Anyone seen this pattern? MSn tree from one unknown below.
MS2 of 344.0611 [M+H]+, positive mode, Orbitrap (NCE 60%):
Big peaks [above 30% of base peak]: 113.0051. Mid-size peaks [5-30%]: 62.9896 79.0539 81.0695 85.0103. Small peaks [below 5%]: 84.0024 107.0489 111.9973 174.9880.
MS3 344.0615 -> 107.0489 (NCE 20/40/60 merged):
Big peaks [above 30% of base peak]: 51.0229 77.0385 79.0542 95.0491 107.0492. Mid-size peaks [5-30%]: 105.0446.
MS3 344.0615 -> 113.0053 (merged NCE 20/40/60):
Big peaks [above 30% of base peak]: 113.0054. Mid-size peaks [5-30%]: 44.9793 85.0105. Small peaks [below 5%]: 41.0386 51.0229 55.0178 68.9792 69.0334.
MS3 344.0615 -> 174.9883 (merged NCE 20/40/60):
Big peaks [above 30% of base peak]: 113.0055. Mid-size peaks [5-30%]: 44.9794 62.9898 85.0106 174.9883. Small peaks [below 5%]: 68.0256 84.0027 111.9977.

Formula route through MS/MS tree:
C14H18NO5S2+ -(C7H11NO4S2)-> C7H7O+
C14H18NO5S2+ -(C8H11NO3)-> C6H7O2S2+
1. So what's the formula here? C14H17NO5S2
2. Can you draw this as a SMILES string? CS(=O)(=O)c1ccc(CNC(=O)C2(C(=O)O)CC=CCC2)s1
